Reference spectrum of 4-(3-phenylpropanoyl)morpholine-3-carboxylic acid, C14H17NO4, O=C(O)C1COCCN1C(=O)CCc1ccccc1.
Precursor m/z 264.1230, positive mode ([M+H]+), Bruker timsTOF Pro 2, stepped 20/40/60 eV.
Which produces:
77.039 : 11; 79.055 : 11; 86.061 : 58; 91.055 : 24; 103.055 : 12; 105.070 : 100; 132.066 : 89; 218.118 : 3; 264.123 : 3
Collision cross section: 156.3
